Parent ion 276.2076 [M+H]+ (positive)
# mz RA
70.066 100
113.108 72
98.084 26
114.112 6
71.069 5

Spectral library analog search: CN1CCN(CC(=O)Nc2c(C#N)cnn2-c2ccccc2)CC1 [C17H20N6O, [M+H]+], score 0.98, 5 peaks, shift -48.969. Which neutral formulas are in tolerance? C16H25N3O (+2.0 ppm), C14H30NO2P (-4.0 ppm), C15H30ClNO (-4.6 ppm); 5 CHNOPSFCl formulas within 10 ppm. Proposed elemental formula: C16H25N3O. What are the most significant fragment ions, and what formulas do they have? 113.108 C6H13N2+; 98.084 C5H10N2+; 70.066 C4H8N+. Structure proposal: CC(C)c1cccc(NC(=O)CN2CCN(C)CC2)c1. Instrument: Bruker timsTOF Pro 2. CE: 40 eV. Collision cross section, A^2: 173.4.
